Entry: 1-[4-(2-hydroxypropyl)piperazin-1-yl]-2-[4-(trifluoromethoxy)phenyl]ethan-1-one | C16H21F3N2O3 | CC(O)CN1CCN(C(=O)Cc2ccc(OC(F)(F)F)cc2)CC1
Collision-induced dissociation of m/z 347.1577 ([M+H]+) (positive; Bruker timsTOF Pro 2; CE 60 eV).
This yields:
**MAJOR, > 30 %** 175.0371 [C8H6F3O+]
**MODERATE, 5–30 %** 68.9947 [CF3+], 84.0681 [C4H8N2+], 84.0808 [C5H10N+], 98.0967 [C6H12N+], 109.0452, 127.1238 [C7H15N2+]
**MINOR, ≤ 5 %** 70.0653 [C4H8N+], 72.0810 [C4H10N+], 83.0291, 83.0604 [C4H7N2+], 102.0907 [C5H12NO+], 115.0546, 145.1342 [C7H17N2O+]
CCS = 173.8
